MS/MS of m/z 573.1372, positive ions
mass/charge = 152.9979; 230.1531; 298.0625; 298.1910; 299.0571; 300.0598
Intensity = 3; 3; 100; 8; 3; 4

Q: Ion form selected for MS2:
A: [2M+Na]+
Q: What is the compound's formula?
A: C13H13N3O2S
Q: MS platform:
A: Bruker timsTOF Pro 2
Q: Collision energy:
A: 20/40/60 eV combined
Q: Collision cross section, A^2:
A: 237.0
